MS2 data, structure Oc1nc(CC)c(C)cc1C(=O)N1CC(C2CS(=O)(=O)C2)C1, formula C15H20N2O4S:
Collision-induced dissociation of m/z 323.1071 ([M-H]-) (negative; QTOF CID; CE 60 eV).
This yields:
Mass:
63.963; 108.046; 121.054; 133.040; 134.061; 135.069; 136.078; 161.073
relative abundance:
31; 100; 4; 5; 27; 11; 98; 20
assignment:
O2S-; C6H6NO-; C7H7NO-; C7H5N2O-; C8H8NO-; C8H9NO-; C8H10NO-; C9H9N2O-
Collision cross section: 180.9
